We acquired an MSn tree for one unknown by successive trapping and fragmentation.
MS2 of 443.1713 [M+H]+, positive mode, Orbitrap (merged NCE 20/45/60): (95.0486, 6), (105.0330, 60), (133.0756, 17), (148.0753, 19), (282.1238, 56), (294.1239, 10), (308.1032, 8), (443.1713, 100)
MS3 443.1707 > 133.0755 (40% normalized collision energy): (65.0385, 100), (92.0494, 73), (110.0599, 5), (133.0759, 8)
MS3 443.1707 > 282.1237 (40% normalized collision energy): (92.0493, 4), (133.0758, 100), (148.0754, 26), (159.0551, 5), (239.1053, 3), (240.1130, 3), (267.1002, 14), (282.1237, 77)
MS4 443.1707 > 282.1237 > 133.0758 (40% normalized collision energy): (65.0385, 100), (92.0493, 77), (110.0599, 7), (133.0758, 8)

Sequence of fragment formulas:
C25H23N4O4+ -(C17H14N2O4)-> C8H9N2+
C25H23N4O4+ -(C9H7NO2)-> C16H16N3O2+ -(C8H7NO2)-> C8H9N2+
Formula: C25H22N4O4
Smiles: c1c(NC(=O)CNC(=O)c2ccccc2)ccc2nc(C)n(-c3ccc(OC)cc3)c(=O)c12
